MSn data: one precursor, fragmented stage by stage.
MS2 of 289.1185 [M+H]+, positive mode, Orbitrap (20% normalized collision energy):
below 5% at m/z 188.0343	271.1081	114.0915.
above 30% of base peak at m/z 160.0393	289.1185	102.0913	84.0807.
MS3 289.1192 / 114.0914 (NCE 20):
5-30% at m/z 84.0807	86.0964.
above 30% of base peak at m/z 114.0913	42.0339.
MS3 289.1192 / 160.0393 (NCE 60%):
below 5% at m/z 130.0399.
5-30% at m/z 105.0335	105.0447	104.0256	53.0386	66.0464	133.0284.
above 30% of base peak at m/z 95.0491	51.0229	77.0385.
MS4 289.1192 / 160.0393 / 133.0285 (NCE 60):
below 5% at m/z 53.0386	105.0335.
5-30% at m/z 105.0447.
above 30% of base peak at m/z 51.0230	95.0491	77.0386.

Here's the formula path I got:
C15H17N2O4+, minus C9H5NO3 gives C6H12NO+
C15H17N2O4+, minus C6H11NO2 gives C9H6NO2+, minus CHN gives C8H5O2+
Q: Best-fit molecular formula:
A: C15H16N2O4
Q: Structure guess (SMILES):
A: CCC1(O)CN(C(=O)CN2C(=O)c3ccccc3C2=O)C1
